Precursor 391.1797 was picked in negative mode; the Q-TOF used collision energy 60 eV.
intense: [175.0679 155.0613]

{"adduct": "[M+HCOO]-", "candidate_formulas": "C11H23FN10S (+0.9 ppm), C19H27N2O2P (+1.4 ppm), C18H23FN4O2 (+2.9 ppm), C16H31N2O2PS (-8.3 ppm); 43 CHNOPSFCl formulas within 10 ppm", "formula": "C18H23FN4O2", "fragments": "175.0679 C10H8FN2-; 155.0613 C10H7N2-", "rdbe": "9", "smiles": "Cc1nccn1-c1ccc(CNC(=O)NC(C)C2CCCO2)cc1F"}
